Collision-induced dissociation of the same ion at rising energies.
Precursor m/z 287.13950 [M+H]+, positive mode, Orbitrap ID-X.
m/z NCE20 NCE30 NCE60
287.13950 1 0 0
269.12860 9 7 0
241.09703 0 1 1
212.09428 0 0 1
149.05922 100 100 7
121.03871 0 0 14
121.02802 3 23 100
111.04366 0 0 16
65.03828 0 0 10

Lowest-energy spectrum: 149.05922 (C9H9O2+) on top. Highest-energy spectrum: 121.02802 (C7H5O2+) on top.
Question: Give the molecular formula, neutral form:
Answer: C16H18N2O3
Question: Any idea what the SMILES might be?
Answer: CCOc1ccc(C(=O)Nc2c(C)ccn(C)c2=O)cc1
